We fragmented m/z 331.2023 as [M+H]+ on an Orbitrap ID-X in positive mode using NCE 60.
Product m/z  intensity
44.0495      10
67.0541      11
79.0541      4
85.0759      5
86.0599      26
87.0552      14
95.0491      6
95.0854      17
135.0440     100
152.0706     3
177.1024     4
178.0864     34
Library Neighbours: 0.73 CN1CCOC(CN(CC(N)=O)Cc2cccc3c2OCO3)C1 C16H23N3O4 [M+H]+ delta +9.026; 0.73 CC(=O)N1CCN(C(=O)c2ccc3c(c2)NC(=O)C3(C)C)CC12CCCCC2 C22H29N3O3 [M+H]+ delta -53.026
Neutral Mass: 330.1943
Formula: C19H26N2O3
Groups: amide, piperazine, furan
Smiles: CC(=O)N1CCN(C(=O)c2occ3c2CCC3)CC12CCCCC2
